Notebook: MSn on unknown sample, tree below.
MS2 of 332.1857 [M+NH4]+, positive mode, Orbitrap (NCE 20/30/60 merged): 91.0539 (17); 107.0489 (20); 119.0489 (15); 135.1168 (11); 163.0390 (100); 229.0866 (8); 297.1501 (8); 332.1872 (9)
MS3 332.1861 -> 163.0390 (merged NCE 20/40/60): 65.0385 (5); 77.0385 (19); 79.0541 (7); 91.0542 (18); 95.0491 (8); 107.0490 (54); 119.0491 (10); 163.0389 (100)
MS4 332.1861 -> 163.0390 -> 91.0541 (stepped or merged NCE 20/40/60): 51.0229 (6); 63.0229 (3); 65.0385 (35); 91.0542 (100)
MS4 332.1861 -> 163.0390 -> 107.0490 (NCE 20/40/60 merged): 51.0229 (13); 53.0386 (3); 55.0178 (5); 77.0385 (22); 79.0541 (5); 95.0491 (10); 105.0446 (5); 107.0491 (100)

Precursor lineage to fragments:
C19H26NO4+ -(C10H19NO)-> C9H7O3+ -(C2O2)-> C7H7O+
Formula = C19H22O4
Np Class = Shikimates and Phenylpropanoids; Coumarins; Simple coumarins
Smiles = CC(C)=CC(O)CC(C)=CCOc1ccc2ccc(=O)oc2c1
Name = Anisocoumarin h
